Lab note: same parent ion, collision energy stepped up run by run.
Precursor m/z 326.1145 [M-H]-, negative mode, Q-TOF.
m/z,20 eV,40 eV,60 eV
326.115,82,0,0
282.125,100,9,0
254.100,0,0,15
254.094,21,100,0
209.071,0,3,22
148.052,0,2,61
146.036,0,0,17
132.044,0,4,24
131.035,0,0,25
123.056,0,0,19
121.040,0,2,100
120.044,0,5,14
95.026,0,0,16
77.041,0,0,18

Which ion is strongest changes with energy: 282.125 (C16H16N3O2-) at the low end, 121.040 (C6H5N2O-) at the high end.
Q: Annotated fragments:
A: 282.125 C16H16N3O2-; 254.094 C14H12N3O2-; 148.052 C7H6N3O-; 146.036 C7H4N3O-; 132.044 C8H6NO-; 123.056 C6H7N2O-; 121.040 C6H5N2O-; 120.044 C7H6NO-
Q: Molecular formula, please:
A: C17H17N3O4
Q: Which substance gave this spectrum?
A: 4-{3-ethyl-4-oxo-3H,4H,5H,6H,7H,8H-pyrido[3,4-d]pyrimidine-7-carbonyl}benzoic acid
Q: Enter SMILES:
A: CCn1cnc2c(c1=O)CCN(C(=O)c1ccc(C(=O)O)cc1)C2
